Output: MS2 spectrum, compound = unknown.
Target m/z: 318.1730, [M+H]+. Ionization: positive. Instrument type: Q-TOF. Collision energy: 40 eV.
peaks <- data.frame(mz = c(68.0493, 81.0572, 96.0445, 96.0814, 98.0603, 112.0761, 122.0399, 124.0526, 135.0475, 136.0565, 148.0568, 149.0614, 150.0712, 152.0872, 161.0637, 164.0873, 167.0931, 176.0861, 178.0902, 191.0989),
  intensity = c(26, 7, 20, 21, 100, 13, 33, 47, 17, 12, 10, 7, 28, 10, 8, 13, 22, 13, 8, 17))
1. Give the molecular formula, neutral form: C16H20FN5O
2. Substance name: 1-(1,5-dimethyl-1H-1,2,3-triazole-4-carbonyl)-4-(3-fluorophenyl)-2-methylpiperazine
3. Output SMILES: Cc1c(C(=O)N2CCN(c3cccc(F)c3)CC2C)nnn1C
